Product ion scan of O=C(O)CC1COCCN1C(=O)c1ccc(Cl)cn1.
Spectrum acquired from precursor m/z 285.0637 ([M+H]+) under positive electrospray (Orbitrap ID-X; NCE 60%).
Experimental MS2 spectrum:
idx,m/z,Relative intensity,Annotation
1,45.0333,3,C2H5O+
2,86.0598,3,C4H8NO+
3,111.9947,3,C5H3ClN+
4,130.0053,100,
5,139.0057,18,C6H4ClN2+
6,154.0054,2,C7H5ClNO+
7,158.0004,28,
8,183.0322,3,C8H8ClN2O+
